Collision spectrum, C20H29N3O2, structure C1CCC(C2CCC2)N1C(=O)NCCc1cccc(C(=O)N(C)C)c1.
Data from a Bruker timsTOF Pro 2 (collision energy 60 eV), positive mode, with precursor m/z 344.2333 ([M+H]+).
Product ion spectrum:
mz: 67.055,77.039,79.055,81.070,91.055,96.082,103.055,105.070,118.066,124.113,131.050,174.056
relative abundance: 97,49,99,73,61,100,88,39,53,45,71,40
CCS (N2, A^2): 179.9
